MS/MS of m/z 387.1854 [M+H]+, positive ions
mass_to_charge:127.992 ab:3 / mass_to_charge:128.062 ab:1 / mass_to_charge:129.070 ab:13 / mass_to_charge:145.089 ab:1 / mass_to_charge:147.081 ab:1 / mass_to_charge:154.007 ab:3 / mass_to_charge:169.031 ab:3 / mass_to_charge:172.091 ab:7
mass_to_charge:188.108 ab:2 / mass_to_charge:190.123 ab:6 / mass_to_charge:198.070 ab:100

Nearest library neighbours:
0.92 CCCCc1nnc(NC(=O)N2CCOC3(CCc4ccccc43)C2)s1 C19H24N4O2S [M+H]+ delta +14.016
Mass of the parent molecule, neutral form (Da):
386.1776
Provide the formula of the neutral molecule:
C20H26N4O2S
Ion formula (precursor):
C20H27N4O2S+
Propose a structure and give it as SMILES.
CCC(CC)c1nnc(NC(=O)N2CCOC3(CCc4ccccc43)C2)s1
Q: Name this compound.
N-[5-(pentan-3-yl)-1,3,4-thiadiazol-2-yl]-2,3-dihydrospiro[indene-1,2'-morpholine]-4'-carboxamide
MS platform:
Bruker timsTOF Pro 2
Energy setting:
40 eV
CCS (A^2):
198.8
